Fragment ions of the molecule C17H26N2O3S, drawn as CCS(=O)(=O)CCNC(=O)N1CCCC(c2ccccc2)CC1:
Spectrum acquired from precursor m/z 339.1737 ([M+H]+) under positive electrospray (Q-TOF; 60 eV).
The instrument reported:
77.040 42 C6H5+
79.055 36 C6H7+
84.082 28 C5H10N+
91.055 999 C7H7+
103.055 49 C8H7+
105.071 268 C8H9+
115.055 171 C9H7+
117.071 349 C9H9+
128.063 40 C10H8+
129.071 126 C10H9+
131.086 130 C10H11+
142.077 39 C11H10+
146.098 56 C10H12N+
160.113 35 C11H14N+
